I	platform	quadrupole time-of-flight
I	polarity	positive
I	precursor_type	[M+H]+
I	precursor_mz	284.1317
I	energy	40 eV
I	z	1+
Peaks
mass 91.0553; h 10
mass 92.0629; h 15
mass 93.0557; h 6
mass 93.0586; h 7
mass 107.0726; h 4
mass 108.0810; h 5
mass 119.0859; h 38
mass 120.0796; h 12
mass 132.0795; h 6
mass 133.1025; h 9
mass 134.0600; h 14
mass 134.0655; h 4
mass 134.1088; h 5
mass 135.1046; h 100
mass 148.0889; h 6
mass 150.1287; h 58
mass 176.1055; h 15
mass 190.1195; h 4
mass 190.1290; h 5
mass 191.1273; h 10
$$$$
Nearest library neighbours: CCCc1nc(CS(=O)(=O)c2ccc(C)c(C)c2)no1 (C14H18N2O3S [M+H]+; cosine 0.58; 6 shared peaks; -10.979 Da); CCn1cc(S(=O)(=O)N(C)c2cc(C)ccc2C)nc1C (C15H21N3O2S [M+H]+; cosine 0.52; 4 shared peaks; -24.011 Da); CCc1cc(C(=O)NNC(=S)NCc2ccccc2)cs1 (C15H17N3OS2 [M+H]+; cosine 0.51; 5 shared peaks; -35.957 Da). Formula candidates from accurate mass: C14H21NO3S (+0.7 ppm), C8H22N5O2PS (+4.4 ppm), C10H21NO8 (-8.1 ppm); 21 CHNOPSFCl formulas within 10 ppm. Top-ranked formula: C14H21NO3S. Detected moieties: amide; sulfone; benzene ring. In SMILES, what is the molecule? CCS(=O)(=O)CC(=O)NCc1cccc(C(C)C)c1.
